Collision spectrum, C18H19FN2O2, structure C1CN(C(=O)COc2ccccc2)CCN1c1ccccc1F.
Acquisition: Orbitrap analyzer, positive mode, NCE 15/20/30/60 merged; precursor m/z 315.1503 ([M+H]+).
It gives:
major [> 30 %]: 315.1502 [C18H20FN2O2+]. moderate [5–30 %]: 70.0648 [C4H8N+], 79.0539 [C6H7+], 95.0488 [C6H7O+], 105.0444 [C6H5N2+], 107.0489 [C7H7O+], 122.0399 [C7H5FN+], 138.0712 [C8H9FN+], 150.0713 [C9H9FN+], 179.0979 [C10H12FN2+], 181.1136 [C10H14FN2+], 193.1135 [C11H14FN2+], 272.1082 [C16H15FNO2+]. minor [≤ 5 %]: 124.0555 [C7H7FN+], 136.0556 [C8H7FN+], 204.1021 [C12H14NO2+].
